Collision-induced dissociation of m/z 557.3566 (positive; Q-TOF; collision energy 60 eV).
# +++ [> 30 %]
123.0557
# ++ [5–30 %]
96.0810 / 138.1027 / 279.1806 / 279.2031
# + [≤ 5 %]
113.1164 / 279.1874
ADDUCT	[2M+H]+
FORMULA	C14H22N4O2
FRAGMENTS	279.1806 C14H23N4O2+, 138.1027 C7H12N3+, 123.0557 C6H7N2O+, 96.0810 C6H10N+
SMILES	Cc1nn(C)cc1C(=O)N1CCOC2CCN(C)CC21
